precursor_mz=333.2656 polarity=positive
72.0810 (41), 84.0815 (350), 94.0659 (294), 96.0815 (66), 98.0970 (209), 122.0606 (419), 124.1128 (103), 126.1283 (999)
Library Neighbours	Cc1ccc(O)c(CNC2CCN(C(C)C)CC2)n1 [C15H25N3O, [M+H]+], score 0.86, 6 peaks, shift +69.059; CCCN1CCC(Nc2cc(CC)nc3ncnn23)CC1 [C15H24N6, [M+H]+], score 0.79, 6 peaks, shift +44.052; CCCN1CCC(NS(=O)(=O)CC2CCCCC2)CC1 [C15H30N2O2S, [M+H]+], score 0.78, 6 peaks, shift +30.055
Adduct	[M+H]+
Formula	C19H32N4O
Smiles	CCCN1CCC(N2CCN(Cc3nc(C)ccc3O)CC2)CC1
Instrument	Bruker timsTOF Pro 2
Collision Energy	60 eV
Ccs	190.7
